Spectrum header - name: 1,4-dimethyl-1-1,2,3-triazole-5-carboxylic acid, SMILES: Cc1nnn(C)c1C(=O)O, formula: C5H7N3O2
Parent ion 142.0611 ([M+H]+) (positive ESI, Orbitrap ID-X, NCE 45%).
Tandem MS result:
short (up to 5%): 44.049 55.018 56.049 69.008 71.060 83.024
medium (5 to 30%): 41.038 54.034 55.041 58.028 83.012
tall (over 30%): 42.034 57.044 68.049 98.071 142.061
